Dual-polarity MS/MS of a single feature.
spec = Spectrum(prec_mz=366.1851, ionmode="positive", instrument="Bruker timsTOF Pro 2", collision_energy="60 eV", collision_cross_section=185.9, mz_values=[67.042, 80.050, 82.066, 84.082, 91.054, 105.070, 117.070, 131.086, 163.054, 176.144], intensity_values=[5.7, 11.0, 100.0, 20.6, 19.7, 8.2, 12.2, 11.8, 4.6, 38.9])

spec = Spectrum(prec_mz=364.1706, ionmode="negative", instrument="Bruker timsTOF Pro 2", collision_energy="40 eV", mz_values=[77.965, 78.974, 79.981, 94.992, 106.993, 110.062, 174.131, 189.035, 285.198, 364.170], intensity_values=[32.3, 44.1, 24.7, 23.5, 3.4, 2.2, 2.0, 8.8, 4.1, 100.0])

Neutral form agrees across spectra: 365.1778 from 366.1851 as [M+H]+; 365.1779 from 364.1706 as [M-H]-.
1. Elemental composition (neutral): C18H27N3O3S
2. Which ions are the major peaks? from the [M+H]+ precursor, 176.144 C12H18N+, 117.070 C9H9+, 91.054 C7H7+, 84.082 C5H10N+, 82.066 C5H8N+
3. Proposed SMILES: NS(=O)(=O)N1CCC(C(=O)N2CCCC(c3ccccc3)CC2)CC1
4. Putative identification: 4-(4-phenylazepane-1-carbonyl)piperidine-1-sulfonamide
